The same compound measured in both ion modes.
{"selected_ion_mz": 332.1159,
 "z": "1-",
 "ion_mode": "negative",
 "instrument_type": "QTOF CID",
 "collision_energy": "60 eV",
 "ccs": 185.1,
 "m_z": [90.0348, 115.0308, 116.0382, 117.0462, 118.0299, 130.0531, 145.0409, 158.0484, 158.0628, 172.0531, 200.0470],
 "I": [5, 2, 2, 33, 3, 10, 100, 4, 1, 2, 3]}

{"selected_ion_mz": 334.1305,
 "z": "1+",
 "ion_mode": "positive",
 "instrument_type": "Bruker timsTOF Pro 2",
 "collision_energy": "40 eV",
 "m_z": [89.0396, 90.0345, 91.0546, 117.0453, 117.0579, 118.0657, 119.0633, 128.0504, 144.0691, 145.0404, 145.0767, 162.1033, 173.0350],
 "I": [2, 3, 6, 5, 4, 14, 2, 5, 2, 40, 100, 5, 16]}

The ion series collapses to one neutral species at 333.1232 from 332.1159 as [M-H]-, 333.1232 from 334.1305 as [M+H]+.
1. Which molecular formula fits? C18H15N5O2
2. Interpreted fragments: from the [M+H]+ precursor, 173.0350 C9H5N2O2+, 145.0767 C9H9N2+, 145.0404 C8H5N2O+, 128.0504 C9H6N+, 91.0546 C7H7+
3. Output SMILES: C(CNC(=O)c1n[nH]c2ccccc2c1=O)c1ccc2[nH]ncc2c1
